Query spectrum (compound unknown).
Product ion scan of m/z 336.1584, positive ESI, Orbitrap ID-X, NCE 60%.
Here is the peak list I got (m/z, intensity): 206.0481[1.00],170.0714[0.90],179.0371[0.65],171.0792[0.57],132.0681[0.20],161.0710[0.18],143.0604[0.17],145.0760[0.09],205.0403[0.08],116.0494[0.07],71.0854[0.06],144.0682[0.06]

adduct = [M+H]+
neutral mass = 335.1513
precursor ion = C16H23ClN5O+
fragments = 206.0481 C10H9ClN3+, 171.0792 C10H9N3+, 170.0714 C10H8N3+, 161.0710 C9H9N2O+, 132.0681 C8H8N2+
formula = C16H22ClN5O
rdbe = 8
groups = urea, pyridine, pyrazole, aryl chloride
smiles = Cc1ccc(CNC(=O)NCC(C)(C)C)c(-n2cc(Cl)cn2)n1
